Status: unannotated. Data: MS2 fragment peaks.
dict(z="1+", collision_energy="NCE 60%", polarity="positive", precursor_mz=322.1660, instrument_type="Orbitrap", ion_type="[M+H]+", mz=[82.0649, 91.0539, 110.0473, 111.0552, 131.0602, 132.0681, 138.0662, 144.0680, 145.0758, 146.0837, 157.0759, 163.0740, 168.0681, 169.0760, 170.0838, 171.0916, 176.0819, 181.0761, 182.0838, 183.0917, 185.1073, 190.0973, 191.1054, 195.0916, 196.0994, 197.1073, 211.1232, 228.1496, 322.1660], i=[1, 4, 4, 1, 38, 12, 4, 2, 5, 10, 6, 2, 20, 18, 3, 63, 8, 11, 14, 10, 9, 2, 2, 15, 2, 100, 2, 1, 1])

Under [M+H]+, neutral M equals 322.1660 - 1.0073 = 321.1587 Da.
Candidate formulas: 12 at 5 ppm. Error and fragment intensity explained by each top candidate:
C18H19N5O -0.7 ppm, 100%
C10H23N7O3S +1.3 ppm, 4%
C10H21ClFN9 -1.6 ppm, 66%
C13H19F4N5 +3.3 ppm, 19%
C15H20FN5O2 -4.3 ppm, 93%
With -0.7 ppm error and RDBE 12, C18H19N5O fits the fragments better than the alternatives.
Main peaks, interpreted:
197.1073 C13H13N2+, loss of C5H7N3O
195.0916 C13H11N2+, loss of C5H9N3O
182.0838 C12H10N2+, loss of C6H10N3O
181.0761 C12H9N2+, loss of C6H11N3O
171.0916 C11H11N2+, loss of C7H9N3O
169.0760 C11H9N2+, loss of C7H11N3O
168.0681 C11H8N2+, loss of C7H12N3O
132.0681 C8H8N2+, loss of C10H12N3O
131.0602 C8H7N2+, loss of C10H13N3O
Which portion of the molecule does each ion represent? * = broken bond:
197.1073 *CCC(CC*)c1ccc2cccnc2n1
195.0916 *CCC(CC*)c1ccc2cccnc2n1
131.0602 *c1ccc2cccnc2n1
Everything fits COc1cc(N2CCC(c3ccc4cccnc4n3)CC2)ncn1, a C18H19N5O molecule.
